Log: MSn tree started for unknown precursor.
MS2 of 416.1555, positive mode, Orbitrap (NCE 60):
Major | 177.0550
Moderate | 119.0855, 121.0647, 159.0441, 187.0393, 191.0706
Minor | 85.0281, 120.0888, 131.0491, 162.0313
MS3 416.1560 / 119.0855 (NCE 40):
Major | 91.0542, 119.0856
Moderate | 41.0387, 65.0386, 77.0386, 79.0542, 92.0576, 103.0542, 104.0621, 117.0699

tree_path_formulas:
C18H26NO10+, minus C9H15NO10 gives C9H11+
ADDUCT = [M+NH4]+
FORMULA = C18H22O10
CLASS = Carbohydrates and carbohydrate conjugates
SMILES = COc1c(OC2OC(CO)C(O)C(O)C2O)c(CCC(=O)O)cc2ccoc12
NAME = Cnidioside B
